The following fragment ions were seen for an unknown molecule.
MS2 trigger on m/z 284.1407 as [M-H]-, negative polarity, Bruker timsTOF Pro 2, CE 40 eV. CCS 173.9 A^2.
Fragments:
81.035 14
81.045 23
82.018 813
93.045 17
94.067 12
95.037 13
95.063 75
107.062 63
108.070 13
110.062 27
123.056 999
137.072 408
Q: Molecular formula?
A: C16H19N3O2
Q: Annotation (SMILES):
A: Cc1ccccc1CNC(=O)Cn1cnc(C)c(C)c1=O
